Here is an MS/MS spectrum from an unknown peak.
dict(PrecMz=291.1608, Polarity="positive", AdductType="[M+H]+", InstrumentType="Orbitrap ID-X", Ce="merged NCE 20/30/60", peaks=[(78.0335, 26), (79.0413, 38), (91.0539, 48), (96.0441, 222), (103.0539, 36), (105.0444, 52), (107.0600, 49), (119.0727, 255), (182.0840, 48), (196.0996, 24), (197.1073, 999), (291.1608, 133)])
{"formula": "C18H18N4", "class": "Benzenoids > Benzene and substituted derivatives > Benzylamines", "smiles": "c1ccc(NCc2ccc(CNc3ccccn3)cc2)nc1"}
